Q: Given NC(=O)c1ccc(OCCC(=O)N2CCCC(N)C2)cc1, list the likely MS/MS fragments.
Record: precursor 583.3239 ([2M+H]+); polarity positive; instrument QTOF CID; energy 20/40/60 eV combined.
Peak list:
84.0809/8.4%,
155.1181/23.7%,
182.1307/2.3%,
275.1397/30.1%,
292.1663/100.0%
Ion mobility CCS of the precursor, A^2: 222.1
